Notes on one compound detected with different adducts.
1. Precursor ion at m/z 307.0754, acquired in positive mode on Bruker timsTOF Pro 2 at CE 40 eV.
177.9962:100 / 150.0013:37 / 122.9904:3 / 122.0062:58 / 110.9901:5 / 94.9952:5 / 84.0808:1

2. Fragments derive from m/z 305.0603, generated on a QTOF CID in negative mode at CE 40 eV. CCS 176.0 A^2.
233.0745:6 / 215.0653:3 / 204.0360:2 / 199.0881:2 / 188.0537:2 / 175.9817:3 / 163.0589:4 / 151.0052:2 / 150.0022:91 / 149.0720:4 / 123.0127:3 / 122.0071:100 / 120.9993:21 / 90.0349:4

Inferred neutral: 306.0681 from 307.0754 as [M+H]+; 306.0676 from 305.0603 as [M-H]-
{"formula": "C14H14N2O4S", "fragments": "from the [M+H]+ precursor, 177.9962 C8H4NO2S+; 150.0013 C7H4NOS+; 122.0062 C6H4NS+", "smiles": "O=C(NC1(C(=O)O)CCCC1)c1ncoc1-c1cccs1"}
